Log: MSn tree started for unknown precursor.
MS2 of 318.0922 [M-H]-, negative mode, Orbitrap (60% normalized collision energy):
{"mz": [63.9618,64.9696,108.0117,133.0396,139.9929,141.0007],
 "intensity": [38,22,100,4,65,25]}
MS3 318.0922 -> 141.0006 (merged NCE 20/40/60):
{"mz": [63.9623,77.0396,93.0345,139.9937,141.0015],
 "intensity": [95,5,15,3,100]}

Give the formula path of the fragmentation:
C15H16N3O3S- -(C9H11N3O)-> C6H5O2S-
Which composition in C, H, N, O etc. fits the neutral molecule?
C15H17N3O3S
Give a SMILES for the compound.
CN(C)S(=O)(=O)c1ccc(C(=O)NCc2ccccn2)cc1
Putative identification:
4-(dimethylsulfamoyl)-N-(pyridin-2-ylmethyl)benzamide
